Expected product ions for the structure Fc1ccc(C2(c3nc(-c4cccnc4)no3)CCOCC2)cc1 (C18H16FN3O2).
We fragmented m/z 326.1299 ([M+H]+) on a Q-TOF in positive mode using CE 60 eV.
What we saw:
Masse 78.034 Int. 0.10 = C5H4N+ | Masse 79.042 Int. 0.05 = C5H5N+ | Masse 101.039 Int. 0.05 = C8H5+ | Masse 103.029 Int. 0.02 = C6H3N2+ | Masse 105.045 Int. 1.00 = C6H5N2+ | Masse 109.045 Int. 0.16 = C7H6F+ | Masse 121.041 Int. 0.45 | Masse 134.052 Int. 0.02 = C9H7F+ | Masse 149.076 Int. 0.03 = C10H10F+
CCS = 185.1
